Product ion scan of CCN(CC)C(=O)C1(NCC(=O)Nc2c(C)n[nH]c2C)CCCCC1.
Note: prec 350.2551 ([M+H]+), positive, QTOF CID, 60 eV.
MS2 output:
ABUNDANT (>30%)	110.097 [C7H12N+] 81.071 [C6H9+]
LESS ABUNDANT (5-30%)	112.087 [C5H10N3+] 79.055 [C6H7+] 95.062 [C5H7N2+]
LOW ABUNDANCE (<5%)	124.087 [C6H10N3+] 93.070 [C7H9+] 77.039 [C6H5+] 138.092 [C8H12NO+] 98.097 [C6H12N+]
CCS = 186.8
